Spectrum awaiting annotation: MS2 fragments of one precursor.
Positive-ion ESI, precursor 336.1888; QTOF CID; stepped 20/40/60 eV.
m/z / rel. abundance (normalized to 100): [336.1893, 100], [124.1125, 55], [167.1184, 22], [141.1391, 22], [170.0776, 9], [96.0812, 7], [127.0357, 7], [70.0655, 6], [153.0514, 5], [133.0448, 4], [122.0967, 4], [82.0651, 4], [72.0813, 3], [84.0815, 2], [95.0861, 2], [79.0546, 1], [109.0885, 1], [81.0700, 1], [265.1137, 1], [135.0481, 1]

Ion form [M+H]+; neutral M computed as 336.1888 - 1.0073 = 335.1815.
Formula: C18H23F2N3O, +1.8 ppm, RDBE 8 (one of 25 candidates at 10 ppm).
Consistent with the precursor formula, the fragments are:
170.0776 C9H10F2N+, loss of C9H14N2O
167.1184 C9H15N2O+, loss of C9H9F2N
141.1391 C8H17N2+, loss of C10H7F2NO
124.1125 C8H14N+, loss of C10H10F2N2O
96.0812 C6H10N+, loss of C12H14F2N2O
Substructures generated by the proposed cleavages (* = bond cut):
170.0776 *NC1CC1c1c(F)cccc1F
167.1184 *C(=O)NC1CCN(C2CC2)CC1
141.1391 *NC1CCN(C2CC2)CC1
124.1125 *C1CCN(C2CC2)CC1
Annotation: O=C(NC1CCN(C2CC2)CC1)NC1CC1c1c(F)cccc1F, C18H23F2N3O
